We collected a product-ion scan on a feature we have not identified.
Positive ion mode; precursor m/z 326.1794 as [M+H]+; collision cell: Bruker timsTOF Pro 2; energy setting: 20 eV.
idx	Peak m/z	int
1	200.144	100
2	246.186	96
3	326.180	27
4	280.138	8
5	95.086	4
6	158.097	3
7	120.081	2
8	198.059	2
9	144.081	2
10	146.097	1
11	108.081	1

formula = C17H27NO3S
smiles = CCOC1CCC(CNc2ccccc2CS(C)(=O)=O)CC1
